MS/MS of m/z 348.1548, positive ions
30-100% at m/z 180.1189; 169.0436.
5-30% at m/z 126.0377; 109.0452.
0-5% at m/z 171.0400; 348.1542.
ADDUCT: [M+H]+
NEUTRAL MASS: 347.1468
FORMULA: C18H22FN3OS
FRAGMENTS: 180.1189 C11H15FN+; 169.0436 C7H9N2OS+; 126.0377 C6H8NS+; 109.0452 C7H6F+
SMILES: CCC(NC(=O)N(Cc1ccccc1F)C1CCC1)c1nccs1
NAME: 1-cyclobutyl-1-[(2-fluorophenyl)methyl]-3-[1-(1,3-thiazol-2-yl)propyl]urea
INSTRUMENT: Bruker timsTOF Pro 2
COLLISION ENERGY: 20 eV
CCS: 178.2
